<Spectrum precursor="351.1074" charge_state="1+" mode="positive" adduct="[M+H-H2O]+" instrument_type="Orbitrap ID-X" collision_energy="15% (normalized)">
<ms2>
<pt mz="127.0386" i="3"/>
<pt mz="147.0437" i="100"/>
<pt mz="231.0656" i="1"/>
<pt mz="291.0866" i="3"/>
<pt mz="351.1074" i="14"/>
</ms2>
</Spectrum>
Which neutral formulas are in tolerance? C17H20O9 (-0.1 ppm), C18H19ClF2N2O2 (+1.0 ppm), C23H22Cl2 (+2.3 ppm), C16H24ClF2O3P (-3.5 ppm); 63 CHNOPSFCl formulas within 5 ppm. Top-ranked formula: C17H20O9. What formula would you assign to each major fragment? 291.0866 C15H15O6+; 147.0437 C9H7O2+; 127.0386 C6H7O3+. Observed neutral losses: C2H4O2 (acetic acid) to 291.0866. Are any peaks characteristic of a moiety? 147.0437 = coumaroyl acylium. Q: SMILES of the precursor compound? CC(=O)OC1C(O)C(CO)OC(O)C1OC(=O)C=Cc1ccc(O)cc1.
